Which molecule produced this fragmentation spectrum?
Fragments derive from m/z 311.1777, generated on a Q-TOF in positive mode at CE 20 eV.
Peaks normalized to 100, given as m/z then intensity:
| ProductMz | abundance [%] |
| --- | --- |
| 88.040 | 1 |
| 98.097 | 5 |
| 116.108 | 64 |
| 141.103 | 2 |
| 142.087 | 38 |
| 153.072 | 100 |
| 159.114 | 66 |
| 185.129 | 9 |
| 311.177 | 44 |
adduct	[M+H]+
neutral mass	310.1693
formula	C16H23FN2O3
rdbe	6
smiles	COc1cccc(F)c1C(C)NC(=O)N1CCCC(CO)C1
